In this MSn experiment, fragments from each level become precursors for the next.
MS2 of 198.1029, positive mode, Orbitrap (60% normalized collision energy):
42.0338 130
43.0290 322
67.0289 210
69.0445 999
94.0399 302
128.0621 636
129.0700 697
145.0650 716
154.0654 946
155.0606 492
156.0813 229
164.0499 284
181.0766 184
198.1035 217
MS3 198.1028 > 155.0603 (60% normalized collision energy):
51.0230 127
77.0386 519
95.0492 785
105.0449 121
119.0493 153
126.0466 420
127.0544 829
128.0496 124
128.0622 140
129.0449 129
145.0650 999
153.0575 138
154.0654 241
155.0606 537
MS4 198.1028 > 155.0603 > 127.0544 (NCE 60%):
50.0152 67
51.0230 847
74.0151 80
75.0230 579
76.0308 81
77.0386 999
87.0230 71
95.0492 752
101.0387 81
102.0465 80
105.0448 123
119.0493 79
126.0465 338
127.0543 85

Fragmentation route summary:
C12H12N3+ -(C2H5N)-> C10H7N2+ -(N2)-> C10H7+
Adduct: [M+H]+
Formula: C12H11N3
Smiles: Nc1nccc(C=Cc2ccccc2)n1
